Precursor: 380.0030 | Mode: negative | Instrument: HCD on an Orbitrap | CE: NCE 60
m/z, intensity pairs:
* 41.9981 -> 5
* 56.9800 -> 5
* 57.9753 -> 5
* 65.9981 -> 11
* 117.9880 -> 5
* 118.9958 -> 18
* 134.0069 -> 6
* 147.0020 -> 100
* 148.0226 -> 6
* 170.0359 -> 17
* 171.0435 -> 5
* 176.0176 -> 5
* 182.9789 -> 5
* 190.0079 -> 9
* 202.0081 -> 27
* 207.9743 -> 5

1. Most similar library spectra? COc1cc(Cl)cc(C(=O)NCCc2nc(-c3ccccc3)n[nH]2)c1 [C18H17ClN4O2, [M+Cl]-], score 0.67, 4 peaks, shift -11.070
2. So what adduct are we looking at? [M-H]-
3. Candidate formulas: C11H4FN7O8 (-0.7 ppm), C16H13Cl2N3O2S (-0.7 ppm), C11H3F3N9O2P (+0.9 ppm), C18H6F2N3O3P (-3.2 ppm), C13H14Cl2FN3O3S (-3.7 ppm); 86 CHNOPSFCl formulas within 5 ppm
4. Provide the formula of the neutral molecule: C16H13Cl2N3O2S
5. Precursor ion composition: C16H12Cl2N3O2S-
6. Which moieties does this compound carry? amide, alcohol, benzene ring, thiophene, pyrazole, aryl chloride
7. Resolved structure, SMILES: O=C(NCC(O)c1cccc(Cl)c1)c1cn[nH]c1-c1ccc(Cl)s1
